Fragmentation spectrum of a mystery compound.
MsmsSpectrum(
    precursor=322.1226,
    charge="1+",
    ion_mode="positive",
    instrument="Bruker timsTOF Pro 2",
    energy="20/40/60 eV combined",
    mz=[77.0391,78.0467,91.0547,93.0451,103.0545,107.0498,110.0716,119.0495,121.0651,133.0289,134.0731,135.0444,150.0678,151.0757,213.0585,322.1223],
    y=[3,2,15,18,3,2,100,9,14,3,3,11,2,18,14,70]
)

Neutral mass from [M+H]+: 322.1226 - 1.0073 = 321.1153 Da.
Entry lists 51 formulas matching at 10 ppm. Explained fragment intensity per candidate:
C15H17ClFN5 -1.0 ppm, 100%
C13H13F2N7O +1.1 ppm, 100%
C15H19N3O3S +1.9 ppm, 100%
C10H14F3N7O2 -2.4 ppm, 100%
Both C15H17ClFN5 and C15H19N3O3S rationalize the MS/MS pattern to the same extent, and the correct formula is C15H19N3O3S (+1.9 ppm, RDBE 8).
Major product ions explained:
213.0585 C10H13O3S+, loss of C5H7N3
110.0716 C5H8N3+, loss of C10H12O3S
103.0545 C8H7+, loss of C7H13N3O3S
93.0451 C5H5N2+, loss of C10H15NO3S
91.0547 C7H7+, loss of C8H13N3O3S; benzyl/tropylium
The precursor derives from N-[1-(4-methanesulfonyl-3-methoxyphenyl)ethyl]-4-methylpyrimidin-2-amine (C15H19N3O3S), SMILES COc1cc(C(C)Nc2nccc(C)n2)ccc1S(C)(=O)=O.
